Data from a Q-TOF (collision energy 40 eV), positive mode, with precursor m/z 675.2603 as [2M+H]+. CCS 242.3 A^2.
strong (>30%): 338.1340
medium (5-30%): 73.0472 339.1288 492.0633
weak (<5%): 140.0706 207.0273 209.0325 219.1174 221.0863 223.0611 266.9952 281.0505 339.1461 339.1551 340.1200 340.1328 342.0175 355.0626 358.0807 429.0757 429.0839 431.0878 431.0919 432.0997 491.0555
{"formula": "C14H14F3N7", "groups": "pyrrolidine; imidazole; pyrimidine; trifluoromethyl", "name": "2-{1-[5-methyl-2-(trifluoromethyl)-[1,2,4]triazolo[1,5-a]pyrimidin-7-yl]pyrrolidin-3-yl}-1H-imidazole", "smiles": "Cc1cc(N2CCC(c3ncc[nH]3)C2)n2nc(C(F)(F)F)nc2n1"}
